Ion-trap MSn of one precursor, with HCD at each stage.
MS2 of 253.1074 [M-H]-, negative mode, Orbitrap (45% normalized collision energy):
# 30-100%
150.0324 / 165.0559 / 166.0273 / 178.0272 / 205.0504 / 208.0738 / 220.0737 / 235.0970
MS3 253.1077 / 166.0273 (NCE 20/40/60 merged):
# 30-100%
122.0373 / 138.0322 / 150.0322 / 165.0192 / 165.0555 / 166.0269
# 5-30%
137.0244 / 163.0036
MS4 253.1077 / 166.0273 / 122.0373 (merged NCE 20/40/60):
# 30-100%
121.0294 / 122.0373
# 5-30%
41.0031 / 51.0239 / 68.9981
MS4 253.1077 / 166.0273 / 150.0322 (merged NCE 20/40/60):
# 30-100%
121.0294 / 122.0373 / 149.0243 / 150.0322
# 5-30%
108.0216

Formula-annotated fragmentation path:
C13H17O5-, minus C5H11O gives C8H6O4-, minus CO2 gives C7H6O2-
C13H17O5-, minus C5H11O gives C8H6O4-, minus O gives C8H6O3-
Neutral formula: C13H18O5
Connectivity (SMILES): CCCC(=O)c1c(OC)cc(O)c(CCO)c1O
Any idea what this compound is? Phomalone
List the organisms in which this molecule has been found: Leptosphaeria etheridgei
